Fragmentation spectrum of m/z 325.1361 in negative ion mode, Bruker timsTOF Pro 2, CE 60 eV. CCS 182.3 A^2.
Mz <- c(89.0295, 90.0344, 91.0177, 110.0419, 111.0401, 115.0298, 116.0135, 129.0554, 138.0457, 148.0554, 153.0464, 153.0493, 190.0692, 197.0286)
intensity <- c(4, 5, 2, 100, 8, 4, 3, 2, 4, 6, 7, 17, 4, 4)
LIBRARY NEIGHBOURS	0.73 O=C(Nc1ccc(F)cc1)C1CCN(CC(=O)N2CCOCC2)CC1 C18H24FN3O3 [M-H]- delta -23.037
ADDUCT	[M-H]-
NEUTRAL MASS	326.1431
FORMULA	C19H19FN2O2
NAME	5-(2-cyclopropyl-3-phenylpropanamido)-2-fluorobenzamide
SMILES	NC(=O)c1cc(NC(=O)C(Cc2ccccc2)C2CC2)ccc1F
